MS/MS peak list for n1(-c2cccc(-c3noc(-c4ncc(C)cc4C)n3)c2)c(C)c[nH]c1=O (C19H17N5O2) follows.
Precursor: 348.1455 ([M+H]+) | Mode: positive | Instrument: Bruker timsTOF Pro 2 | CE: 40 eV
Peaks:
- 77.0393   8 C6H5+
- 79.0549   9 C6H7+
- 106.0657   100 C7H8N+
- 124.0762   3
CCS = 192.1
